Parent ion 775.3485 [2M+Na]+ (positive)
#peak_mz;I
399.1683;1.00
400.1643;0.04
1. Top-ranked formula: C23H24N2O3
2. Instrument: Bruker timsTOF Pro 2
3. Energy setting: 60 eV
4. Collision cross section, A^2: 262.4
